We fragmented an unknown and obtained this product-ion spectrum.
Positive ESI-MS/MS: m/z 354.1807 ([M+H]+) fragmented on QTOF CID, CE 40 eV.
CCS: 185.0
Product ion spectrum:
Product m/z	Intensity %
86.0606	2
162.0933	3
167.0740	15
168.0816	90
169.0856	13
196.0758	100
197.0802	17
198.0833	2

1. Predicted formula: C20H23N3O3
2. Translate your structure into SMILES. COCC1(C(N)=O)CCCN1C(=O)c1cccc(Nc2ccccc2)c1
